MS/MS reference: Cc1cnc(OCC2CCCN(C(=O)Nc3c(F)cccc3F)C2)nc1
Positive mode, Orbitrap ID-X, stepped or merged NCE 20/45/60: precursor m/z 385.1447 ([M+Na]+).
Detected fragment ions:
m/z, I, label
117.0540, 3, 
133.0369, 11, C5H6N2NaO+
230.1262, 10, C11H17N3NaO+
385.1444, 100, C18H20F2N4NaO2+
